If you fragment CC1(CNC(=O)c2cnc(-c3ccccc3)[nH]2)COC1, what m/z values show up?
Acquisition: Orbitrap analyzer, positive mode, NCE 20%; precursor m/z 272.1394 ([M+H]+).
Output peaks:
(272.139 999) (C15H18N3O2+)
(200.082 449) (C11H10N3O+)
(189.066 691)
(188.082 26) (C10H10N3O+)
(170.071 26) (C10H8N3+)
(84.081 38) (C5H10N+)
